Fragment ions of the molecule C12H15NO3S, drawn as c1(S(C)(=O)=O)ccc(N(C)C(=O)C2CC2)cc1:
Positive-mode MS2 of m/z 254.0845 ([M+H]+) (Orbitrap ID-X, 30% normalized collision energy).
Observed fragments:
strong (>30%): 147.0676 [C9H9NO+] 212.0378 [C9H10NO3S+]
medium (5-30%): 69.0331 [C4H5O+] 107.0726 [C7H9N+] 122.0597 175.0992 [C11H13NO+] 184.0426 [C8H10NO2S+] 254.0850 [C12H16NO3S+]
weak (<5%): 55.0540 132.0806 [C9H10N+] 146.0599 [C9H8NO+] 160.0754 [C10H10NO+] 185.0505 [C8H11NO2S+] 226.0896 [C11H16NO2S+]
